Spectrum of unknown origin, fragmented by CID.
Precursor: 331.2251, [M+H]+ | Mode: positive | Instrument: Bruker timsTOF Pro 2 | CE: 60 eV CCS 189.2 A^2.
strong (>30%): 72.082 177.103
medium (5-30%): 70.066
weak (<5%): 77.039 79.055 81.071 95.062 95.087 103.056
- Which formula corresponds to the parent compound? C17H26N6O
- Moieties: amide; tertiary amine; pyrazole
- Top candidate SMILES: CN(C)CCn1ccc(NC(=O)c2cc(C3CCCCC3)n[nH]2)n1
